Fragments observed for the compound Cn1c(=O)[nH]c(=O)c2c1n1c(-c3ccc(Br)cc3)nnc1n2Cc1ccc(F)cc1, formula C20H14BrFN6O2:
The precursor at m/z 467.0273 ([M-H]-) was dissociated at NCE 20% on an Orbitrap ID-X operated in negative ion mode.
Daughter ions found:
41.998 (105) (CNO-)
177.028 (50)
243.067 (28)
286.072 (131)
314.974 (60)
357.980 (1000) (C13H7BrN6O2-)
424.019 (98)
467.025 (488) (C20H13BrFN6O2-)
